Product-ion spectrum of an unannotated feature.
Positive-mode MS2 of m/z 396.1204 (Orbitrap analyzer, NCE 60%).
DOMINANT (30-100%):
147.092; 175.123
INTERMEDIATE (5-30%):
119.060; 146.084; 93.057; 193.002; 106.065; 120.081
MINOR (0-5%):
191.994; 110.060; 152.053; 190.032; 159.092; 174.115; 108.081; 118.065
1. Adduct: [M]+
2. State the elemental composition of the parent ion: C21H22N3OS2+
3. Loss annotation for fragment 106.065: C14H14N2OS2
4. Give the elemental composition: C21H22N3OS2+
5. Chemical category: Organoheterocyclic compounds / Benzothiazoles
6. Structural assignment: CCn1c(=Cc2cccc[n+]2CC)sc(=C2Sc3ccccc3N2C)c1=O
7. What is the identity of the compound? 2-[[3-Ethyl-4-oxo-5-[3-methylbenzothiazole-2(3H)-ylidene]thiazolidine]-2-ylidenemethyl]-1-ethylpyridinium
